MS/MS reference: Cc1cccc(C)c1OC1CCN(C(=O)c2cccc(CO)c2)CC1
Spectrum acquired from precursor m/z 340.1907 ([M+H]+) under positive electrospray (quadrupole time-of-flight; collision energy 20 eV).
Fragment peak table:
135.0450 100 C8H7O2+
218.1184 73 C13H16NO2+
340.1918 72 C21H26NO3+
CCS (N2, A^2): 189.1
